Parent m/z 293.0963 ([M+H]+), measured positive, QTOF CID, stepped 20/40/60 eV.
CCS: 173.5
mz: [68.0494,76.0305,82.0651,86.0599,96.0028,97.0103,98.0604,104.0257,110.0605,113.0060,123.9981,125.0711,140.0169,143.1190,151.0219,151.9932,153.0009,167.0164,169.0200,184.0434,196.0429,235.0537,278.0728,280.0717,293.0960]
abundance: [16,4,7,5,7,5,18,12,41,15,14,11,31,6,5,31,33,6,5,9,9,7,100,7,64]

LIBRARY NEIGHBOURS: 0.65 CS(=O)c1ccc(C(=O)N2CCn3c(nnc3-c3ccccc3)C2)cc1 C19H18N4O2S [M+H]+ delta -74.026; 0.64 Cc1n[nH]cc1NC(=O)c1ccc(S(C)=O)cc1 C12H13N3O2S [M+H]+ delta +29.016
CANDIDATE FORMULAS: C14H16N2O3S (+2.9 ppm), C8H18F2N2O5S (-4.9 ppm), C10H16N2O8 (-5.6 ppm); 47 CHNOPSFCl formulas within 10 ppm
FORMULA: C14H16N2O3S
FRAGMENTS: 278.0728 C13H14N2O3S+; 153.0009 C7H5O2S+; 151.9932 C7H4O2S+; 140.0169 C6H6NOS+; 110.0605 C6H8NO+
SMILES: n1oc(C)c(CNC(=O)c2ccc(S(C)=O)cc2)c1C
NAME: N-[(3,5-dimethyl-1,2-oxazol-4-yl)methyl]-4-methanesulfinylbenzamide
